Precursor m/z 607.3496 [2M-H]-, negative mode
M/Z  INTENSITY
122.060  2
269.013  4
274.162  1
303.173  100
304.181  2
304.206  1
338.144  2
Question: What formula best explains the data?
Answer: C17H24N2O3
Question: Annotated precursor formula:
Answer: C34H47N4O6-
Question: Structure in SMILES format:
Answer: Cc1ccc(NC(=O)C2COCCN2C2CCCC2)cc1O
Question: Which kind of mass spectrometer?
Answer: Bruker timsTOF Pro 2
Question: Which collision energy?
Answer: 40 eV
Question: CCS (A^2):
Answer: 235.4
